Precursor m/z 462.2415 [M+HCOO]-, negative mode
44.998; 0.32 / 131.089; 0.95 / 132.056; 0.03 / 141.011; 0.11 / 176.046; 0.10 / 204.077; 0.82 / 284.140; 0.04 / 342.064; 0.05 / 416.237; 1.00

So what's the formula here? C22H35N3O3Si
Which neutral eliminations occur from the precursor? CH2O2 (formic acid from the adduct) to 416.237
Which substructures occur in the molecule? ester, benzene ring, imidazole
What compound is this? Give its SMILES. CCOC(=O)c1ccc2c(c1)nc(N)n2C1CCC(O[Si](C)(C)C(C)(C)C)CC1
Instrument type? Orbitrap ID-X
Collision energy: merged NCE 15/20/60
